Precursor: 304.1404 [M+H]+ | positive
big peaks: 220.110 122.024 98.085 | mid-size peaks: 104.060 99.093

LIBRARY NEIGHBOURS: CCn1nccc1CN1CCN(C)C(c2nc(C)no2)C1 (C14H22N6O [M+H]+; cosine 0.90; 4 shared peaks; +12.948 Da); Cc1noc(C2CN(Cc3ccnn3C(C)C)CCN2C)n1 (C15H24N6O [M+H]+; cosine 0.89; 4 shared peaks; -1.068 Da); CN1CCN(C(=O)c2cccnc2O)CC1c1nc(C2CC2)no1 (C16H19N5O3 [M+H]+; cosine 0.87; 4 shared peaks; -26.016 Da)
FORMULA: C14H17N5O3
FRAGMENTS: 220.110 C11H14N3O2+; 122.024 C6H4NO2+; 98.085 C5H10N2+
RDBE: 9
NAME: 5-[4-methyl-3-(3-methyl-1,2,4-oxadiazol-5-yl)piperazine-1-carbonyl]pyridin-2-ol
SMILES: Cc1noc(C2CN(C(=O)c3ccc(O)nc3)CCN2C)n1
INSTRUMENT: Bruker timsTOF Pro 2
COLLISION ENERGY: 20/40/60 eV combined
CCS: 193.8
